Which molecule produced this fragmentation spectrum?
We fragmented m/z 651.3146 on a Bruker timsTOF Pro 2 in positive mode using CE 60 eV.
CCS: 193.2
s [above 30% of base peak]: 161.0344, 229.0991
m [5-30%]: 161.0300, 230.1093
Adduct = [2M+H]+
Formula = C17H19N5O2
Groups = amide, benzene ring, imidazole, pyrazole
Smiles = O=C(NCc1cc[nH]n1)c1ccc2c(c1)[nH]c(=O)n2C1CCCC1
Name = 1-cyclopentyl-2-oxo-N-[(1H-pyrazol-3-yl)methyl]-2,3-dihydro-1H-1,3-benzodiazole-5-carboxamide
